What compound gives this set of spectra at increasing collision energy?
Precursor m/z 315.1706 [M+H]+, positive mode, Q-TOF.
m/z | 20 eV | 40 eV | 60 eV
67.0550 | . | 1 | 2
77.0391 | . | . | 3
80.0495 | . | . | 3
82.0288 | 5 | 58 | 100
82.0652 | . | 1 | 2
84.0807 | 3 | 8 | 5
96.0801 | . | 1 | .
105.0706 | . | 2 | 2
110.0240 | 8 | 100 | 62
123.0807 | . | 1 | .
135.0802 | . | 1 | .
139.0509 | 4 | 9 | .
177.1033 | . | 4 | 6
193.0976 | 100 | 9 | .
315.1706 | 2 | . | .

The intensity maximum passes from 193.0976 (C10H13N2O2+) at low energy to 82.0288 (C4H4NO+) at high energy.
fragments: 193.0976 C10H13N2O2+; 110.0240 C5H4NO2+; 82.0288 C4H4NO+
formula: C18H22N2O3
smiles: Cc1cc(C(=O)N2CCC(Oc3c(C)cccc3C)CC2)on1
